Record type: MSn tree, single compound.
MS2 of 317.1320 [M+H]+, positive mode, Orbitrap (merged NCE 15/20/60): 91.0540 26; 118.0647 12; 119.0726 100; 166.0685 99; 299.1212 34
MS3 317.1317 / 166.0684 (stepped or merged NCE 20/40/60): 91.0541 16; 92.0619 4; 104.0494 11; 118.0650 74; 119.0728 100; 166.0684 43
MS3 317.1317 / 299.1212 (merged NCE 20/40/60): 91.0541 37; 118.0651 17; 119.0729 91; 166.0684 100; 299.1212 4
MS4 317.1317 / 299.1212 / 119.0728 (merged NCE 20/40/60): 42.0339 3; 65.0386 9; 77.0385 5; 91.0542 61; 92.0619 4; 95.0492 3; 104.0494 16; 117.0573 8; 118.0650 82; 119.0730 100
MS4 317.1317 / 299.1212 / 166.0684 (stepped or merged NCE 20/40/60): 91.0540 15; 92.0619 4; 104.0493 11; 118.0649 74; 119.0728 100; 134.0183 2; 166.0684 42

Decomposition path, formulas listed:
C17H21N2O2S+, minus C8H9NO2 gives C9H12NS+
C17H21N2O2S+, minus H2O gives C17H19N2OS+, minus C9H10NOS gives C8H9N+
C17H21N2O2S+, minus H2O gives C17H19N2OS+, minus C8H7NO gives C9H12NS+
{"formula": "C17H20N2O2S", "smiles": "CSc1ccc(C(O)CNC(=O)NCc2ccccc2)cc1"}
